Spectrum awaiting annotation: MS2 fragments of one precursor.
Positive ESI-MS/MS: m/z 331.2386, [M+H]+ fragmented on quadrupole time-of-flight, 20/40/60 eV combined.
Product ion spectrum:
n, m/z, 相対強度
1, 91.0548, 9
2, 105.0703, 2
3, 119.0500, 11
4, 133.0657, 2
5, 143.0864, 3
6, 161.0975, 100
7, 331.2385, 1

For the [M+H]+ case the neutral comes to 331.2386 - 1.0073 = 330.2313 Da.
My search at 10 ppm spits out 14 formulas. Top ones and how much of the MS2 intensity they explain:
C13H30N8S -0.3 ppm, 8%
C20H30N2O2 +1.8 ppm, 100%
C15H31ClN6 +4.4 ppm, 90%
C16H26N8 +9.9 ppm, 10%
We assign C20H30N2O2, which fits the MS/MS peaks best (+1.8 ppm; RDBE = 7).
Peak-by-peak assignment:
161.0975 C11H13O+, loss of C9H18N2O
119.0500 C8H7O+, loss of C12H24N2O
91.0548 C7H7+, loss of C13H24N2O2; benzyl/tropylium
ID: CCCC(=O)NC1CCCN(Cc2ccc3c(c2)CC(C)(C)O3)C1  FORMULA: C20H30N2O2
